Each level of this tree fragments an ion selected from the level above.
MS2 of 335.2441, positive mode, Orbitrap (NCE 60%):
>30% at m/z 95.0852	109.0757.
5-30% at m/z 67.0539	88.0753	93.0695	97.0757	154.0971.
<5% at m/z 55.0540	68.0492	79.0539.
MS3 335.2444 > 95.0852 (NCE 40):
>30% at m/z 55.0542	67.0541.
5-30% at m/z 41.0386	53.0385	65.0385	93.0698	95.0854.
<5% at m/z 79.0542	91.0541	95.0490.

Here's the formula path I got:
C18H31N4O2+ -(C11H20N4O2)-> C7H11+
adduct: [M+H]+
formula: C18H30N4O2
smiles: Cc1cc(C)n(CC(=O)NCC2(N3CCOCC3)CCCCC2)n1
